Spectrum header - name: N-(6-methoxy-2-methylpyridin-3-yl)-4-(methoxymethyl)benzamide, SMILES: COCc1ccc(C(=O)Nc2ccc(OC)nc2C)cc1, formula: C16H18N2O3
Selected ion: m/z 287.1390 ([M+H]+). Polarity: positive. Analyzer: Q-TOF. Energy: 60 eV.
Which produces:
abundant (above 30% of base peak) | 89.039
less abundant (5-30%) | 149.061 123.056
low abundance (below 5%) | 118.042 121.065 96.045 91.055 95.061
